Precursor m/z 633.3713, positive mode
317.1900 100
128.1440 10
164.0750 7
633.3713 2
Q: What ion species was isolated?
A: [2M+H]+
Q: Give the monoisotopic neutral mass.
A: 316.1821
Q: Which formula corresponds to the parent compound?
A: C15H28N2O3S
Q: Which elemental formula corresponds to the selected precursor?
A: C30H57N4O6S2+
Q: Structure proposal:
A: C1CC(NC(=O)NC2CC2CC(C)(C)C)CS(=O)(=O)C1C
Q: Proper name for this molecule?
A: rac-3-[(1R,2R)-2-(2,2-dimethylpropyl)cyclopropyl]-1-(6-methyl-1,1-dioxo-1lambda6-thian-3-yl)urea
Q: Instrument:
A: Bruker timsTOF Pro 2
Q: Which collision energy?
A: 20 eV
Q: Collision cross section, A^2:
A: 263.4
